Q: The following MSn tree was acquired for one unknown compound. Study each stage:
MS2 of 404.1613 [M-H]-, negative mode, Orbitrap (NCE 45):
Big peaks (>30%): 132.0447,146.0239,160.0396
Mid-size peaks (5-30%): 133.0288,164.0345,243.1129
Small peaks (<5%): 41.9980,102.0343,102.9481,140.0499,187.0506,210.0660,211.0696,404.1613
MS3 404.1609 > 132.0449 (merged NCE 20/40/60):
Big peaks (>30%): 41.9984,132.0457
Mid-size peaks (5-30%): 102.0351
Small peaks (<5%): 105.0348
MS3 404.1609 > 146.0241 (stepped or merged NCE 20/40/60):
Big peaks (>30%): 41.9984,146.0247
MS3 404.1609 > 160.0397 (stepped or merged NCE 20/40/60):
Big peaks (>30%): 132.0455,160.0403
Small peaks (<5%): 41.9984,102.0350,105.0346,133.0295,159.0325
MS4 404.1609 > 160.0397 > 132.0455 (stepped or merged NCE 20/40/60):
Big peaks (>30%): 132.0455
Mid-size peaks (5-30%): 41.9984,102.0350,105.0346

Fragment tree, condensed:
C23H22N3O4- -(C15H16N2O3)-> C8H6NO-
C23H22N3O4- -(C15H18N2O2)-> C8H4NO2-
C23H22N3O4- -(C14H16N2O2)-> C9H6NO2- -(CO)-> C8H6NO-
Formula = C23H23N3O4
Smiles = CC(C)CN1C(=O)CCc2cc(NC(=O)CN3C(=O)c4ccccc4C3=O)ccc21
